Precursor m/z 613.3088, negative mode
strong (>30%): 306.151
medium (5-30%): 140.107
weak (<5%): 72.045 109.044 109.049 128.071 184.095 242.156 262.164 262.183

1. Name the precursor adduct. [2M-H]-
2. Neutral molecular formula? C17H22FNO3
3. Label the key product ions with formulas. 306.151 C17H21FNO3-; 140.107 C8H14NO-; 72.045 C3H6NO-
4. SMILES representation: CC(CCc1ccccc1F)C(=O)N1CCC(C(=O)O)CC1
5. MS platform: Bruker timsTOF Pro 2
6. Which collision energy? 60 eV
7. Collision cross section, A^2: 249.6
